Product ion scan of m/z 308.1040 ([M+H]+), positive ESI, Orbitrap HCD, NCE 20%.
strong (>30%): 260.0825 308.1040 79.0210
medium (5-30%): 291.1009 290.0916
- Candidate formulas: C15H18NO4P (-2.0 ppm), C7H20ClFN5O3P (-3.0 ppm), C17H13N3O3 (+3.4 ppm), C8H18N7O2PS (-4.3 ppm), C9H18ClN7OS (-4.8 ppm); 22 CHNOPSFCl formulas within 5 ppm
- Elemental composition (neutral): C17H13N3O3
- Fragment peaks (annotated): 291.1009 C17H13N3O2+, 260.0825 C16H10N3O+
- double_bond_equivalents: 13
- Elucidated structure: COc1ccc2[nH]c(O)c(-c3[nH]c4ccccc4c3N=O)c2c1
